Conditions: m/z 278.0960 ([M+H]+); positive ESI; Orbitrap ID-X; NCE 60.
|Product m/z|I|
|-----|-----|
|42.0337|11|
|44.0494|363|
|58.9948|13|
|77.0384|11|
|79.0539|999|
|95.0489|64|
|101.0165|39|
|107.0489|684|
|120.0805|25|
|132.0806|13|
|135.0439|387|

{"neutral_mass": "277.0885", "formula": "C13H15N3O2S", "fragments": "135.0439 C8H7O2+, 107.0489 C7H7O+, 101.0165 C3H5N2S+, 79.0539 C6H7+, 44.0494 C2H6N+", "name": "2-{methyl[(5-methyl-1,3,4-thiadiazol-2-yl)methyl]amino}-2-phenylacetic acid", "smiles": "Cc1nnc(CN(C)C(C(=O)O)c2ccccc2)s1"}
